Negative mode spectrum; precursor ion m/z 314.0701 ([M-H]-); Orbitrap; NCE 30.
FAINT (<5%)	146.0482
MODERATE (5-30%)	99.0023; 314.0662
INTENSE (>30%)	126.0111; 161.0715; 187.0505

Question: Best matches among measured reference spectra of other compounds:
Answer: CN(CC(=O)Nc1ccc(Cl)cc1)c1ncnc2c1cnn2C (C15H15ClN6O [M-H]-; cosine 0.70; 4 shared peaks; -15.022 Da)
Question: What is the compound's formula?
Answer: C16H14ClN3O2
Question: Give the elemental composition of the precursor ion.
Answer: C16H13ClN3O2-
Question: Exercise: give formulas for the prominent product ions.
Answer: 187.0505 C10H7N2O2-; 161.0715 C9H9N2O-; 126.0111 C6H5ClN-
Question: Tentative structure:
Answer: CN1C(=O)Cc2cc(NC(=O)Nc3cccc(Cl)c3)ccc21
